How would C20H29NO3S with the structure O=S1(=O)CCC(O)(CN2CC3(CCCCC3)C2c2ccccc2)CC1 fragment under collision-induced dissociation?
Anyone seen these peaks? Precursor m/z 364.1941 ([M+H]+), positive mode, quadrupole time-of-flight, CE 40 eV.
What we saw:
{192.069  10 "C7H14NO3S+" / 174.059  100 "C7H12NO2S+" / 145.032  3 "C6H9O2S+" / 110.097  37 "C7H12N+" / 109.089  4 "C7H11N+" / 108.081  7 "C7H10N+" / 95.073  7 "C6H9N+" / 94.066  5 "C6H8N+" / 82.066  6 "C5H8N+" / 81.070  6 "C6H9+" / 79.055  7 "C6H7+" / 77.039  2 "C6H5+"}
CCS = 190.8
